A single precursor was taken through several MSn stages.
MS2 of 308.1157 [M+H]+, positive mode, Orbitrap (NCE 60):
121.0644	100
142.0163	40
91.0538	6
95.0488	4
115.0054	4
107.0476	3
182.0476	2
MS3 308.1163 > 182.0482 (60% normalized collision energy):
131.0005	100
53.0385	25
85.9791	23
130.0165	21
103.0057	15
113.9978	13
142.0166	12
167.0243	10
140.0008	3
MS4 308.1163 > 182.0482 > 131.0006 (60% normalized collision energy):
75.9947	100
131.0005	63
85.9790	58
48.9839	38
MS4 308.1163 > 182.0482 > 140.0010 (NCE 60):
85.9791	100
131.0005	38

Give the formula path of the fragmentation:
C15H19ClN3O2+ -(C7H10O2)-> C8H9ClN3+ -(C3H6)-> C5H3ClN3+
Q: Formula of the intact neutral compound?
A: C15H18ClN3O2
Q: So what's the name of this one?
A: 1-[(5-Chloropyrimidin-2-yl)amino]-3-(4-methoxyphenyl)-2-methylpropan-2-ol
Q: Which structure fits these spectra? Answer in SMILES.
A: c1nc(NCC(C)(O)Cc2ccc(OC)cc2)ncc1Cl
